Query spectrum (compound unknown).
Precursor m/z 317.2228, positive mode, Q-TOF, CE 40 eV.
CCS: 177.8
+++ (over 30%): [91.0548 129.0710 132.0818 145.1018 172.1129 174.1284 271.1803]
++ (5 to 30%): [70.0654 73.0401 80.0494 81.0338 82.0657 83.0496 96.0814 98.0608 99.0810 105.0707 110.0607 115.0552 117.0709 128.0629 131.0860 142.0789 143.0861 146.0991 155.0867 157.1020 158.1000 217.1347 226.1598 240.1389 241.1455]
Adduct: [M+H]+
Neutral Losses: C2H6O (ethanol) to 271.1803
Formula: C19H28N2O2
Rdbe: 7
Smiles: CCOC(C(=O)N1CCC(CN)(c2ccccc2)CC1)C1CC1
Name: 1-[4-(aminomethyl)-4-phenylpiperidin-1-yl]-2-cyclopropyl-2-ethoxyethan-1-one
